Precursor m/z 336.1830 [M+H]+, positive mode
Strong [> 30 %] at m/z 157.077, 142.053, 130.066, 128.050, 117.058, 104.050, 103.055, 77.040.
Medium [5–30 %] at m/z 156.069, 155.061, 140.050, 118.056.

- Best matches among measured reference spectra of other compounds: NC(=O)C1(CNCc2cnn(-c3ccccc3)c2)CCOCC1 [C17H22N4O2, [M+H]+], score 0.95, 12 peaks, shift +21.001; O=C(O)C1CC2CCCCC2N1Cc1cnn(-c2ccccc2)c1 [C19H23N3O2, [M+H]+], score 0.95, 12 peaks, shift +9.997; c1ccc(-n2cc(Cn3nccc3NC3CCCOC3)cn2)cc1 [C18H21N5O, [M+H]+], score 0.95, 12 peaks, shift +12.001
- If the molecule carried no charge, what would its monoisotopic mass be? 335.1746
- Which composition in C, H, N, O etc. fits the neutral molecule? C19H21N5O
- What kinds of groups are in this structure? benzene ring; pyridine; morpholine; pyrazole
- Proposed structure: c1ccc(-n2cc(CNc3cccnc3N3CCOCC3)cn2)cc1
- MS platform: Bruker timsTOF Pro 2
- Collision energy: 60 eV
- CCS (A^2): 188.7
